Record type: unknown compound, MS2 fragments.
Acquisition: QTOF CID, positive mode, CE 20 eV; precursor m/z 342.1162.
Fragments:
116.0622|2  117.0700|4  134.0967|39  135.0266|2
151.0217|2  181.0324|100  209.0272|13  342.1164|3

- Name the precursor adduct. [M+H]+
- Looking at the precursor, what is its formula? C19H20NO3S+
- Annotate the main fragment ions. 209.0272 C10H9O3S+, 181.0324 C9H9O2S+, 134.0967 C9H12N+, 117.0700 C9H9+
- The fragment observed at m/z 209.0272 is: C10H9O3S+
- What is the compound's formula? C19H19NO3S
- Compute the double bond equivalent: 11
- What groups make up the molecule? amide, benzene ring
- Can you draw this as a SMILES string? O=C(NC1(c2ccccc2)CC1)C1CCS(=O)(=O)c2ccccc21
